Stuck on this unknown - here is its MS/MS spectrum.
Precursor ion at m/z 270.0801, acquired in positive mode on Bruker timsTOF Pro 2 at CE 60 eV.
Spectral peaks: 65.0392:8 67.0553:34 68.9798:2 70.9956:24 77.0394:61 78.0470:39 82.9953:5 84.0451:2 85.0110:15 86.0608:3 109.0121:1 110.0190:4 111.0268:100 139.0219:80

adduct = [M+H]+
neutral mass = 269.0722
precursor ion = C12H16NO4S+
fragments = 139.0219 C7H7OS+, 111.0268 C6H7S+, 110.0190 C6H6S+, 65.0392 C5H5+
formula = C12H15NO4S
rdbe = 6
groups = carboxylic acid, amide, morpholine, thiophene
name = 4-(2,5-dimethylthiophene-3-carbonyl)morpholine-2-carboxylic acid
smiles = Cc1cc(C(=O)N2CCOC(C(=O)O)C2)c(C)s1
